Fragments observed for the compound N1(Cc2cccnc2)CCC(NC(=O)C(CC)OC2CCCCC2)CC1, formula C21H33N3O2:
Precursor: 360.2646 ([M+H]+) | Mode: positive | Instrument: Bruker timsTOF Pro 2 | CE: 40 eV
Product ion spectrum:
80.0502[3] C5H6N+
82.0660[94] C5H8N+
83.0865[6] C6H11+
92.0501[25] C6H6N+
93.0576[6] C6H7N+
94.0657[100] C6H8N+
170.1184[2] C9H16NO2+
175.1237[45] C11H15N2+
185.1293[2] C9H17N2O2+
278.1866[6] C15H24N3O2+
CCS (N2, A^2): 194.1
